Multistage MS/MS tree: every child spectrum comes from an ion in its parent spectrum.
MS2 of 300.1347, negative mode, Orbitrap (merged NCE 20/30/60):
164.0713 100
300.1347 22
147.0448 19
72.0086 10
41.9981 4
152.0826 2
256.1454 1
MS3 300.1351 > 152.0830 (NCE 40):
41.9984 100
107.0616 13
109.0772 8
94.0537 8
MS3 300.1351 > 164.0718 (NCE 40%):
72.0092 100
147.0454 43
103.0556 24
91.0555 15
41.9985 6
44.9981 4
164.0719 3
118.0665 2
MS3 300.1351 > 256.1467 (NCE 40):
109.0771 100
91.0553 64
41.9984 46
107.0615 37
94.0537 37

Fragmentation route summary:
C16H18N3O3- -(C9H8O2)-> C7H10N3O-
C16H18N3O3- -(C7H8N2O)-> C9H10NO2-
C16H18N3O3- -(CO2)-> C15H18N3O-
Adduct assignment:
[M-H]-
State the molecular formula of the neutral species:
C16H19N3O3
Molecular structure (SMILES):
Cc1n[nH]c(C)c1CC(=O)NC(Cc1ccccc1)C(=O)O
